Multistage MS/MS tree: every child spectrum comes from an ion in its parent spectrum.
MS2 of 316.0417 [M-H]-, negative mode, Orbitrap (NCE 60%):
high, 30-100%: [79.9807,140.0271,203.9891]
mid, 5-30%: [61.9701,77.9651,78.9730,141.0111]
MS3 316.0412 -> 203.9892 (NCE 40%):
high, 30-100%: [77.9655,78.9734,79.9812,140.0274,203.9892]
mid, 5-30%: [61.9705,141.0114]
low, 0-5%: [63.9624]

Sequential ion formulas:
C13H15ClNO4S- -(C6H8O2)-> C7H7ClNO2S-
Question: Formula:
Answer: C13H16ClNO4S
Question: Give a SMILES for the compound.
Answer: C1CCC1(CNS(=O)(=O)c1ccc(Cl)cc1C)C(=O)O
